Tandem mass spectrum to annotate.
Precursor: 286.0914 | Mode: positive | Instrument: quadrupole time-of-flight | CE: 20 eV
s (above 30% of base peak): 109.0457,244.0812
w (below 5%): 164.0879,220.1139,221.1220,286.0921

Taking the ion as [M+H]+, the neutral mass is 286.0914 - 1.0073 = 285.0841 Da.
Of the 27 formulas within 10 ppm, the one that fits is C13H16FNO3S (+2.2 ppm, RDBE 6).
Observed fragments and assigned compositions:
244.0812 C11H15FNO2S+, loss of ketene (C2H2O)
109.0457 C7H6F+, loss of C6H11NO3S; fluorobenzyl
Interpreted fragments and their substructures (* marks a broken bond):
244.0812 *N(Cc1ccccc1F)C1CCS(=O)(=O)C1
109.0457 *Cc1ccccc1F
Correct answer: CC(=O)N(Cc1ccccc1F)C1CCS(=O)(=O)C1 with formula C13H16FNO3S
